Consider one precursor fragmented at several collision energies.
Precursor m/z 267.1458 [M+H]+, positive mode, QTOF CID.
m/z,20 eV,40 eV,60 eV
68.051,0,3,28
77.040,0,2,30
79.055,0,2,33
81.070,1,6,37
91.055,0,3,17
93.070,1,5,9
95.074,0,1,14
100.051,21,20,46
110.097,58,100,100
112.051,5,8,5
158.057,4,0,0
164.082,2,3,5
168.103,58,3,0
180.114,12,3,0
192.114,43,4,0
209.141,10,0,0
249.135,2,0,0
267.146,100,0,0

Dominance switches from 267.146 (C12H19N4O3+) to 110.097 (C7H12N+) across the collision energy range.
Fragments: 209.141 C10H17N4O+; 192.114 C10H14N3O+; 180.114 C9H14N3O+; 168.103 C9H14NO2+; 110.097 C7H12N+; 100.051 C3H6N3O+; 95.074 C6H9N+; 91.055 C7H7+
Formula: C12H18N4O3
Smiles: Cn1c(C2C(C3CC3)CCN2C(=O)CO)n[nH]c1=O
